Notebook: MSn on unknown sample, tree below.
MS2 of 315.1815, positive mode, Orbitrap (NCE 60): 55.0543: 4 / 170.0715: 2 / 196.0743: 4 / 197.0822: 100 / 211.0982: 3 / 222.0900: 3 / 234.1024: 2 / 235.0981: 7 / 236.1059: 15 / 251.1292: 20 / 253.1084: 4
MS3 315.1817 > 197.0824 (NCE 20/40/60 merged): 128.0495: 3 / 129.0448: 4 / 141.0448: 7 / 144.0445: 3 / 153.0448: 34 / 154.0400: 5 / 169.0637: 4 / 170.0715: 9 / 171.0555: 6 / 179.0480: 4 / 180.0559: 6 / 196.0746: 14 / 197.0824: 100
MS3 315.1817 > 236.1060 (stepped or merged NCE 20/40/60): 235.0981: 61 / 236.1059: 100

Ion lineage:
C17H23N4O2+ -(C6H14O2)-> C11H9N4+
{"adduct": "[M+H]+", "formula": "C17H22N4O2", "class": "Organoheterocyclic compounds > Quinolines and derivatives > Imidazoquinolines", "smiles": "CCOCc1nc2c(N)nc3ccccc3c2n1CC(C)(C)O"}
